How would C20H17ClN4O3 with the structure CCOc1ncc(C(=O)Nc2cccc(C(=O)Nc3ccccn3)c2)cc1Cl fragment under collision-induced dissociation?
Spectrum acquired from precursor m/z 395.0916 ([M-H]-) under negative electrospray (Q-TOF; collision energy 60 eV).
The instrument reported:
mass/charge	Relative	Annotation
127.991	100	C5H3ClNO-
181.040	7
182.047	6
195.054	3
208.028	11
209.031	9
209.036	18	C12H5N2O2-
238.053	7
262.061	6	C15H8N3O2-
274.085	3
329.069	11
365.048	8	C18H10ClN4O3-
